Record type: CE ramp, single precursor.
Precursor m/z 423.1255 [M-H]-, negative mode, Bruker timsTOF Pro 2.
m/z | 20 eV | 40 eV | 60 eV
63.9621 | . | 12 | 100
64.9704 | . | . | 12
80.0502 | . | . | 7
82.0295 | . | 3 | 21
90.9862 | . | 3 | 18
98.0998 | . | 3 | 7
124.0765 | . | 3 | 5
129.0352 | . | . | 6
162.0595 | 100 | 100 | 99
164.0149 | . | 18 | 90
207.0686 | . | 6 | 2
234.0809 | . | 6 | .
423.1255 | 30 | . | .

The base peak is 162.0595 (C6H12NO2S-) when the collision energy is low and 63.9621 (O2S-) when it is high.
fragments	162.0595 C6H12NO2S-; 90.9862 C2H3O2S-; 82.0295 C4H4NO-; 64.9704 HO2S-; 63.9621 O2S-
formula	C19H25ClN4O3S
name	N-[1-(4-chlorophenyl)-5-(propan-2-yl)-1H-pyrazol-4-yl]-6-methyl-1,1-dioxo-1lambda6,4-thiazepane-4-carboxamide
smiles	CC1CN(C(=O)Nc2cnn(-c3ccc(Cl)cc3)c2C(C)C)CCS(=O)(=O)C1
